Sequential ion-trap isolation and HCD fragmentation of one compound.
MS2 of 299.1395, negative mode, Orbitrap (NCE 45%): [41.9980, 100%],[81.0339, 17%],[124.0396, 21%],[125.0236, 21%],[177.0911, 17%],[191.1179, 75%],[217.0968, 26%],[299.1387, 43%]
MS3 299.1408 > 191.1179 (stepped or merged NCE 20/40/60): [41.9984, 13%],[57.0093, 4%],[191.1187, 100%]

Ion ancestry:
C17H19N2O3- -(C6H4O2)-> C11H15N2O-
Question: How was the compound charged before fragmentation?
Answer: [M-H]-
Question: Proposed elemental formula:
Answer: C17H20N2O3
Question: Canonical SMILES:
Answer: Cc1occc1C(=O)NNC(=O)c1ccc(C(C)(C)C)cc1
Question: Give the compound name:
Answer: N'-(4-tert-butylbenzoyl)-2-methyl-3-furohydrazide
